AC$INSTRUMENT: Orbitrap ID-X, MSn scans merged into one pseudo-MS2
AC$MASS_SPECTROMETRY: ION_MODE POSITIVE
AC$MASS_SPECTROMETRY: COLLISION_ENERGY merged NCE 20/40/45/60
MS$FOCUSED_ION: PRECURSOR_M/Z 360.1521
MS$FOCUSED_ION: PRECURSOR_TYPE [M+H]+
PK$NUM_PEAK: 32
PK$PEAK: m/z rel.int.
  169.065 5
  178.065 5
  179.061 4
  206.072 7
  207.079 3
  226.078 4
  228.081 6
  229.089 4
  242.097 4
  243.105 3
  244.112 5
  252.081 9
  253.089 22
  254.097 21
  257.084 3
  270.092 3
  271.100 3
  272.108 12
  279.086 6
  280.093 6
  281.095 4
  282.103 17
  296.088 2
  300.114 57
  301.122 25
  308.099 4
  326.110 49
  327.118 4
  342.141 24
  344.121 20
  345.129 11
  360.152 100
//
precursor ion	C20H19BN3O3+
formula	C20H18BN3O3
groups	methoxy, benzene ring, pyridine, pyrazole
smiles	COc1c(B(O)O)cccc1-c1nc2ccc3[nH]ncc3c2c2c1CCC2
